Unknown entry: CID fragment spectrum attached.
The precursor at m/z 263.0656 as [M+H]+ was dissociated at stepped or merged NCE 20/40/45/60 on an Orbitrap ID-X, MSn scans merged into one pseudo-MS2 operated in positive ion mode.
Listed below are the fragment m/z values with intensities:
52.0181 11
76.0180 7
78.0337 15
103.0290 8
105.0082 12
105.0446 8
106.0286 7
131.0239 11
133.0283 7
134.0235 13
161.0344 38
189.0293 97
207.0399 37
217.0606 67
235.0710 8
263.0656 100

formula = C12H10N2O5
smiles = CCn1nc(C(=O)O)c(=O)c2cc3c(cc21)OCO3
name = cinoxacin
